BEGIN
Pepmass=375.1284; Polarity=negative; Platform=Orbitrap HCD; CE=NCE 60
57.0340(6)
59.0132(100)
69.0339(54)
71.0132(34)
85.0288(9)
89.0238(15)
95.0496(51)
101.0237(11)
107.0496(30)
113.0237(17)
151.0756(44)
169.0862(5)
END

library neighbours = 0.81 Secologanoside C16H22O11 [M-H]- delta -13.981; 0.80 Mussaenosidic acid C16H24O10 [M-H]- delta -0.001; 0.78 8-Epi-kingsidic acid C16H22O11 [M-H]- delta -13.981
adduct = [M-H]-
candidate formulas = C9H20F3N8O3P (+2.3 ppm), C18H21FN4O2S (-3.3 ppm), C16H24O10 (-3.4 ppm), C15H22ClF5N2O (+4.2 ppm); 58 CHNOPSFCl formulas within 5 ppm
formula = C16H24O10
fragments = 151.0756 C9H11O2-; 113.0237 C5H5O3-; 107.0496 C7H7O-; 95.0496 C6H7O-; 89.0238 C3H5O3-; 71.0132 C3H3O2-; 69.0339 C4H5O-; 59.0132 C2H3O2-
np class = Terpenoids / Monoterpenoids / Iridoids monoterpenoids
name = 8-Epiloganic acid
smiles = CC1C(O)CC2C(C(=O)O)=COC(OC3OC(CO)C(O)C(O)C3O)C21
